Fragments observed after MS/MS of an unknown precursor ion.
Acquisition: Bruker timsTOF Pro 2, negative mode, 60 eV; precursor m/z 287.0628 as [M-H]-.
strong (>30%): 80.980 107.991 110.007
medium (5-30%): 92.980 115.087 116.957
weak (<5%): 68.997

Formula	C12H17ClN2O2S
Smiles	CC(=O)NC(C(=O)NCc1ccc(Cl)s1)C(C)C
